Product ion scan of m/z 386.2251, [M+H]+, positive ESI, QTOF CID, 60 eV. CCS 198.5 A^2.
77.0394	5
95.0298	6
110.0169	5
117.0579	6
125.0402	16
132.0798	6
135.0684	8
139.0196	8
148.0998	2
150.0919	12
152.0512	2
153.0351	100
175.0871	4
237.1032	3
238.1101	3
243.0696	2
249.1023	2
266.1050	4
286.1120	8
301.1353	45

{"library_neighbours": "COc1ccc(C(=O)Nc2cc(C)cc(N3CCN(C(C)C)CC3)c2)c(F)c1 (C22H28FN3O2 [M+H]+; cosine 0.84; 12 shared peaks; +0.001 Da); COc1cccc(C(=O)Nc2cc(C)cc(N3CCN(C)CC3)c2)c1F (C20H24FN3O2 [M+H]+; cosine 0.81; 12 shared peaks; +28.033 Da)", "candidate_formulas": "C12H29F2N9OS (-1.5 ppm), C22H28FN3O2 (+3.3 ppm), C17H34F2NO4P (-4.0 ppm), C21H36ClNOS (-7.2 ppm), C17H31N5O3S (+8.0 ppm); 50 CHNOPSFCl formulas within 10 ppm", "formula": "C22H28FN3O2", "smiles": "c1c(NC(=O)c2cccc(OC)c2F)cc(C)cc1N1CCN(C(C)C)CC1"}
